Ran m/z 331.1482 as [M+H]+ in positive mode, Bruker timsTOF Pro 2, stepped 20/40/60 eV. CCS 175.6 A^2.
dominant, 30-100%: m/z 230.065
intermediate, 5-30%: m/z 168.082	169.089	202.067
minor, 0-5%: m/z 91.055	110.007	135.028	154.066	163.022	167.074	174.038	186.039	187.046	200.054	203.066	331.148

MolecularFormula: C18H22N2O2S. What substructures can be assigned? amide, alcohol, piperidine, thiophene. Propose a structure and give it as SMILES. O=C(c1c(-n2cccc2)sc2c1CCCC2)N1CCC(O)CC1.
